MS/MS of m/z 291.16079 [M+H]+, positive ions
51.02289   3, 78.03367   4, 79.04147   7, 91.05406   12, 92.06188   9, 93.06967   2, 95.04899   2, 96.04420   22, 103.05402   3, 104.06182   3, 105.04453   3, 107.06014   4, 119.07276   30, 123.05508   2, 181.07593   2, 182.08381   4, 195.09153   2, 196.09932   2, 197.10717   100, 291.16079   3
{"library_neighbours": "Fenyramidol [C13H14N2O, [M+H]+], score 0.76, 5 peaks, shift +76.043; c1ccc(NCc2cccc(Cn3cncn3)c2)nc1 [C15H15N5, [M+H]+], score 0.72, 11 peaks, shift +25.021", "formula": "C18H18N4", "fragments": "197.10717 C13H13N2+, 119.07276 C8H9N+, 92.06188 C7H8+, 91.05406 C7H7+, 79.04147 C5H5N+", "smiles": "c1ccc(NCc2ccc(CNc3ccccn3)cc2)nc1", "instrument": "Orbitrap ID-X, MSn scans merged into one pseudo-MS2", "collision_energy": "NCE 20/30/40/60 merged"}
